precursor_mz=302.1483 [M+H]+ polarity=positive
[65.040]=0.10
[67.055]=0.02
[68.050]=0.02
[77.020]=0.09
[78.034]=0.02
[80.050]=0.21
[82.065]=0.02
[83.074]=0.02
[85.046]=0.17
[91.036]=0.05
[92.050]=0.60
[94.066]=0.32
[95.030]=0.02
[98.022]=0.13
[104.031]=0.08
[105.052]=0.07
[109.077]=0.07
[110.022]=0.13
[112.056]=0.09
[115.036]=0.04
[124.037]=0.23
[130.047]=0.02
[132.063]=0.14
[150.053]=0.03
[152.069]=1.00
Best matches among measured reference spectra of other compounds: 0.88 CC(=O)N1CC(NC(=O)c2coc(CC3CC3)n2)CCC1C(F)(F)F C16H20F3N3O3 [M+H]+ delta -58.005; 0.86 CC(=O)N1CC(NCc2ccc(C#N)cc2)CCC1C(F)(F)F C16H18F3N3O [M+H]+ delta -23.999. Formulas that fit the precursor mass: C14H18F3N3O (+2.7 ppm), C12H23N5S2 (+5.1 ppm), C13H20FN3O4 (-9.2 ppm); 29 CHNOPSFCl formulas within 10 ppm. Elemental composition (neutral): C14H18F3N3O. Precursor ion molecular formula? C14H19F3N3O+. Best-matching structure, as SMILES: CC(=O)N1CC(NCc2cccnc2)CCC1C(F)(F)F. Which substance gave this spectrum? 1-(5-{[(pyridin-3-yl)methyl]amino}-2-(trifluoromethyl)piperidin-1-yl)ethan-1-one. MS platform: Bruker timsTOF Pro 2. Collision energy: 60 eV.
